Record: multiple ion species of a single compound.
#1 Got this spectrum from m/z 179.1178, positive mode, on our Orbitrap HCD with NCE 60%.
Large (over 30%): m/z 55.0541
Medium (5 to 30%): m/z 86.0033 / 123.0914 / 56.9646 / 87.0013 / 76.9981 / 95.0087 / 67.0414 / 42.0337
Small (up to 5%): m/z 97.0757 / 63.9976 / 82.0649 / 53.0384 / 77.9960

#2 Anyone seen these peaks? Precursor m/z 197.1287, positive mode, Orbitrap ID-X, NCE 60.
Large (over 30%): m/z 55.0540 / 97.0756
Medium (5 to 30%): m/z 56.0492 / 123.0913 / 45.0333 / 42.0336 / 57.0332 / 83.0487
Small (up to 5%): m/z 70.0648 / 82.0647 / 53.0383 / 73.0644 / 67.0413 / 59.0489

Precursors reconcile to 196.1211 from 179.1178 as [M+H-H2O]+, 196.1214 from 197.1287 as [M+H]+.
{"formula": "C10H16N2O2", "fragments": "from the [M+H-H2O]+ precursor, 123.0914 C7H11N2+; 97.0757 C5H9N2+; 55.0541 C4H7+; 53.0384 C4H5+", "smiles": "Cc1cc(C)n(C(C)C(C)C(=O)O)n1"}
